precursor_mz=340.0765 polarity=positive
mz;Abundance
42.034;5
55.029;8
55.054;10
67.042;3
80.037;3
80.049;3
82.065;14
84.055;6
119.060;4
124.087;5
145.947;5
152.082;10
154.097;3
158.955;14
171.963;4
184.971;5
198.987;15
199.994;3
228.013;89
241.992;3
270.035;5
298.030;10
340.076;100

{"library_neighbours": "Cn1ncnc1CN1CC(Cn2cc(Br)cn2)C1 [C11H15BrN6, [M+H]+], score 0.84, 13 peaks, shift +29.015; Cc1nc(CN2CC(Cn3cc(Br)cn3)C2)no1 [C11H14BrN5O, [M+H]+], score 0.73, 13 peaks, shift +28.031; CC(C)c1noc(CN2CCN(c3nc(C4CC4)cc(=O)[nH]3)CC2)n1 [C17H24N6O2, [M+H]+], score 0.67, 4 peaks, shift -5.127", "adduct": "[M+H]+", "formula": "C13H18BrN5O", "fragments": "228.013 C8H11BrN3+, 198.987 C7H8BrN2+, 82.065 C5H8N+", "rdbe": "7", "groups": "tertiary amine, pyrazole, aryl bromide", "smiles": "CC(C)c1noc(CN2CC(Cn3cc(Br)cn3)C2)n1", "instrument": "Orbitrap ID-X, MSn scans merged into one pseudo-MS2", "collision_energy": "stepped or merged NCE 20/30/40/60"}
